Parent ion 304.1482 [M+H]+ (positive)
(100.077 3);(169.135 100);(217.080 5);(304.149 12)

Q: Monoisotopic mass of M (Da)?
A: 303.1405
Q: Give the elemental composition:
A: C16H21N3OS
Q: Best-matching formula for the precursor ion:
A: C16H22N3OS+
Q: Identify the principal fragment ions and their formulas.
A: 217.080 C12H13N2S+; 169.135 C9H17N2O+
Q: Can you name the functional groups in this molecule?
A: amide; tertiary amine; benzene ring; pyrrolidine; thiazole
Q: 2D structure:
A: CN(C)C(=O)CCN1CCCC1c1nc2ccccc2s1
Q: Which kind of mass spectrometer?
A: Bruker timsTOF Pro 2
Q: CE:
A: 20 eV
Q: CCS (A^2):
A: 169.8
